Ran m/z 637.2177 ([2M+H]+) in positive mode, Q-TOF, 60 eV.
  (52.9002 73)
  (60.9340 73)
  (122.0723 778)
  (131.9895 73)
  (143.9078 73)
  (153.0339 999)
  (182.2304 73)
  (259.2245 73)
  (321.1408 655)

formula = C16H18N2O3S
smiles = CC(N)C(=O)Nc1ccccc1CS(=O)(=O)c1ccccc1
